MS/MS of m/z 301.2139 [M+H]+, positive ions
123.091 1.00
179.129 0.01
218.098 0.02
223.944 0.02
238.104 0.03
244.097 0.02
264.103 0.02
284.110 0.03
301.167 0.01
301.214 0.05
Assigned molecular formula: C16H24N6
Main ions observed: 123.091 C7H11N2+
Give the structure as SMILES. Cc1nccc(N2CCN(Cc3c(C)nn(C)c3C)CC2)n1
Instrument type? Orbitrap ID-X
Which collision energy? NCE 20
